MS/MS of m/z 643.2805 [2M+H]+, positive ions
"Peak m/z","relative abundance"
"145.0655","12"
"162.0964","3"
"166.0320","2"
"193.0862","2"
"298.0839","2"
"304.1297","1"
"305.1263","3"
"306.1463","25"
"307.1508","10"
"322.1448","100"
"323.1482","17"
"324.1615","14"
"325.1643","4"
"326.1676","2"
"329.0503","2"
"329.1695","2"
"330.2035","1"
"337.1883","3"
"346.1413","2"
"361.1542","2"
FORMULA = C20H19NO3
RDBE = 12
NAME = rac-(1R,2R)-2-[4-(2,3-dihydro-1H-indene-5-amido)phenyl]cyclopropane-1-carboxylic acid
SMILES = O=C(Nc1ccc(C2CC2C(=O)O)cc1)c1ccc2c(c1)CCC2
INSTRUMENT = Bruker timsTOF Pro 2
COLLISION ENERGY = 40 eV
CCS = 279.3
